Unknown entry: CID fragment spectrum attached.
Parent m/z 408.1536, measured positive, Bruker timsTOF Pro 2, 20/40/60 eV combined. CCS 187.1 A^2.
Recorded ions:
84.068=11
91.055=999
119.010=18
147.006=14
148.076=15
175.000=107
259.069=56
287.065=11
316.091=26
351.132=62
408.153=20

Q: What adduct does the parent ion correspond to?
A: [M+H]+
Q: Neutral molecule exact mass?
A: 407.1457
Q: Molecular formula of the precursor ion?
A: C20H21F3N3O3+
Q: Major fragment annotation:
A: 259.069 C11H10F3N2O2+; 175.000 C7H2F3O2+; 91.055 C7H7+
Q: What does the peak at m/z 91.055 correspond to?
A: C7H7+
Q: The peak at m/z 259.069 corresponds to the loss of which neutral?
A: C9H11NO
Q: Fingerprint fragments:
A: 91.055 = benzyl/tropylium
Q: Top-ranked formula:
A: C20H20F3N3O3
Q: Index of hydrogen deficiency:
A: 11
Q: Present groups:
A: amide; phenol; urea; benzene ring; piperazine; aryl fluoride
Q: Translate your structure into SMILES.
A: CN(Cc1ccccc1)C(=O)N1CCN(C(=O)c2cc(F)c(F)c(O)c2F)CC1
